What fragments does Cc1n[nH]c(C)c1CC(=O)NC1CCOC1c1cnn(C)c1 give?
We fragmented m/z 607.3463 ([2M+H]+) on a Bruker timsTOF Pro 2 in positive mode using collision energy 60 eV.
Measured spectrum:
      Mass  INTENSITY assignment
--------------------------------
  304.1775         52 C15H22N5O2+
  286.1670         30 C15H20N5O+
  222.1247         67 C11H16N3O2+
  168.1139        999  C8H14N3O+
  151.0872        103  C8H11N2O+
  150.1033        243   C8H12N3+
  138.1027         55   C7H12N3+
  137.0720         85   C7H9N2O+
  133.0766         22    C8H9N2+
  123.0567         22   C6H7N2O+
  109.0769        405    C6H9N2+
Collision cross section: 239.8
